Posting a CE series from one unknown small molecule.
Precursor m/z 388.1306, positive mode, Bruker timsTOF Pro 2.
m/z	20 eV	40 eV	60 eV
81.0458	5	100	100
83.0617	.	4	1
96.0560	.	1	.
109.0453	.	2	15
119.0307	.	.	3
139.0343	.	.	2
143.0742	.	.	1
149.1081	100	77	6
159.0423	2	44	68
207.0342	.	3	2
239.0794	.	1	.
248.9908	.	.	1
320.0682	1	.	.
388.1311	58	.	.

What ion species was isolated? [M+H]+. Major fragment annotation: 159.0423 C8H6F3+; 109.0453 C7H6F+. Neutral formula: C17H20F3N3O2S. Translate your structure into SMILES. n1c(CNS(=O)(=O)Cc2cccc(C(F)(F)F)c2)ccn1C1CCCC1. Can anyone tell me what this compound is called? N-[(1-cyclopentyl-1H-pyrazol-3-yl)methyl]-1-[3-(trifluoromethyl)phenyl]methanesulfonamide.
